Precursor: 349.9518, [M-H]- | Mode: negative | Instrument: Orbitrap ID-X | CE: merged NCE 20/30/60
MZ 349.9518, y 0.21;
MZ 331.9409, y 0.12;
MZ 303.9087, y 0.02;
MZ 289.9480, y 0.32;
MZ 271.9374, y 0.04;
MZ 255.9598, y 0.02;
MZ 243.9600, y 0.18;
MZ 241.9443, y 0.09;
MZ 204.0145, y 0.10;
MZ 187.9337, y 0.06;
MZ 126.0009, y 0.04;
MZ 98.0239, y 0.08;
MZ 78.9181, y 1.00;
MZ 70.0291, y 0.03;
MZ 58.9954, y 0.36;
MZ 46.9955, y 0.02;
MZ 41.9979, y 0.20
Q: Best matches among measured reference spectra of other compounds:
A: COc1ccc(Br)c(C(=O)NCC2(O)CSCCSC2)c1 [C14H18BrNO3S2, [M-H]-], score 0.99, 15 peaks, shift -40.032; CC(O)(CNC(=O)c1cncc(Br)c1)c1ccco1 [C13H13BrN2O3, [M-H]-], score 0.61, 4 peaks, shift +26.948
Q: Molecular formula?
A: C11H14BrNO3S2
Q: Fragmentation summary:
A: 331.9409 C11H11BrNO2S2-; 289.9480 C9H9BrNO3S-; 243.9600 C8H7BrNO3-; 241.9443 C8H5BrNO3-; 204.0145 C7H10NO2S2-; 78.9181 Br-; 58.9954 C2H3S-; 41.9979 CNO-
Q: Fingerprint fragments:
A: 78.9181 = bromide, 41.9979 = cyanate
Q: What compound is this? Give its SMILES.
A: O=C(NCC1(O)CSCCSC1)c1ccc(Br)o1
